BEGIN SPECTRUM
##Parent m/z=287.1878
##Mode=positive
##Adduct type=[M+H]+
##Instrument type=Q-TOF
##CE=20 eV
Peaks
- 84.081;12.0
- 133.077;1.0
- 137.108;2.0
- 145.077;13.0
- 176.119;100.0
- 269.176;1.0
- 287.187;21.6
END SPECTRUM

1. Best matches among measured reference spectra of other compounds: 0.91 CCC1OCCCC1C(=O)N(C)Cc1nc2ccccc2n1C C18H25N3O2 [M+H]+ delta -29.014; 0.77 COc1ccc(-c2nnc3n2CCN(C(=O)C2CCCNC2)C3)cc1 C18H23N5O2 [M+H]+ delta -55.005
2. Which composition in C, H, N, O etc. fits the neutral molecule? C16H22N4O
3. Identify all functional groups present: amide; secondary amine; benzene ring; piperidine; imidazole
4. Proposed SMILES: CN(Cc1nc2ccccc2n1C)C(=O)C1CCCCN1
